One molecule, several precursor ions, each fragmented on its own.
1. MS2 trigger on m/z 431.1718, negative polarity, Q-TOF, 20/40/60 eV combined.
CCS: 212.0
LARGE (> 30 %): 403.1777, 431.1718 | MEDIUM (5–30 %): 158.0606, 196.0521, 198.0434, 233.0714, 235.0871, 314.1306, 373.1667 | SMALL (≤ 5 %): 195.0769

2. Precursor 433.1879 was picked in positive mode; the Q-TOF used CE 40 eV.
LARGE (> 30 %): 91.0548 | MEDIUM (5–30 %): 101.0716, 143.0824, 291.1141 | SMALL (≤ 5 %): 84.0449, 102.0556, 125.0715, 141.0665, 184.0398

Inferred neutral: 432.1791 from 431.1718 as [M-H]-; 432.1806 from 433.1879 as [M+H]+
1. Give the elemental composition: C24H24N4O4
2. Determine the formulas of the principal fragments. from the [M-H]- precursor, 403.1777 C23H23N4O3-, 373.1667 C22H21N4O2-, 314.1306 C20H16N3O-, 233.0714 C15H9N2O-, 196.0521 C11H6N3O-
3. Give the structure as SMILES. CC(=O)N1CC(NC(=O)C23CCC(=O)N2c2ccccc2C(=O)N3Cc2ccccc2)C1
